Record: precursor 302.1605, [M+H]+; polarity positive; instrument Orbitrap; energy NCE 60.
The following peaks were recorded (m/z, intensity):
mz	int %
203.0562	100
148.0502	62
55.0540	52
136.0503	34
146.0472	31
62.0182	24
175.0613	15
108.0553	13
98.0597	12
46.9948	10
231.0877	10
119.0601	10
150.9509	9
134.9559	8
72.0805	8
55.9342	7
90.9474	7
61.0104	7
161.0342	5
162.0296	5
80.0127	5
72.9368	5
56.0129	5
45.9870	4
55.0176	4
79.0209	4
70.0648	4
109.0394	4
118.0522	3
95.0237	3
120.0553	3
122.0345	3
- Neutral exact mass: 301.1539
- Which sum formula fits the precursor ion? C15H20N5O2+
- Assign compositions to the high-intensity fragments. 231.0877 C11H11N4O2+; 203.0562 C9H7N4O2+; 175.0613 C8H7N4O+; 148.0502 C7H6N3O+; 136.0503 C6H6N3O+; 108.0553 C5H6N3+; 98.0597 C5H8NO+; 55.0540 C4H7+
- Give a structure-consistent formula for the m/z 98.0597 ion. C5H8NO+
- Which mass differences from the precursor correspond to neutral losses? C4H9N (pyrrolidine) to 231.0877
- Give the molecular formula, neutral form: C15H19N5O2
- Anyone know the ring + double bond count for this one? 9
- Which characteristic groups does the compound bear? amide; pyrrolidine; pyrazole
- Please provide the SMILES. CCOc1ccc(-n2ncc(C(=O)N3CCCC3)c2C)nn1
